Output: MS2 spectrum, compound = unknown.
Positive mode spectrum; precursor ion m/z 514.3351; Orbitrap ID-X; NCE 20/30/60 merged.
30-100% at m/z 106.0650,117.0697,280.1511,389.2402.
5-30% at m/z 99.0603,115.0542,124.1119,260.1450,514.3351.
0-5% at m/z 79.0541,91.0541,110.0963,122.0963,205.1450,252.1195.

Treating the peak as [M+H]+ leaves a neutral of 514.3351 - 1.0073 = 513.3278 Da.
5 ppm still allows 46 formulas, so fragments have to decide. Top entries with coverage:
C29H41F2N5O -0.2 ppm, 100%
C23H43N7O6 +0.7 ppm, 96%
C28H48FNO4S -1.9 ppm, 97%
C24H44FN7O2S +3.3 ppm, 100%
C27H46F2N3O2P -3.4 ppm, 99%
Tie-break: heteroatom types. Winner C29H41F2N5O (-0.2 ppm, RDBE 11); runner-up C24H44FN7O2S needs more element kinds.
Identify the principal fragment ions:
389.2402 C23H31F2N2O+, loss of C6H11N3
280.1511 C16H20F2NO+, loss of C13H22N4
260.1450 C16H19FNO+, loss of C13H23FN4
124.1119 C8H14N+, loss of C21H28F2N4O
117.0697 C9H9+, loss of C20H33F2N5O
106.0650 C7H8N+, loss of C22H34F2N4O
99.0603 C6H8F+, loss of C23H34FN5O
Fragment-to-structure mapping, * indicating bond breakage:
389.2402 *C1CC2CCC(C1)N2CCC(NC(=O)C1CCC(F)(F)CC1)c1ccccc1
280.1511 *CCC(NC(=O)C1CCC(F)(F)CC1)c1ccccc1
124.1119 *CN1C2CCC1CC(*)C2
117.0697 *CCC(*)c1ccccc1
On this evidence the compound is Maraviroc (C29H41F2N5O), SMILES Cc1nnc(C(C)C)n1C1CC2CCC(C1)N2CCC(NC(=O)C1CCC(F)(F)CC1)c1ccccc1.
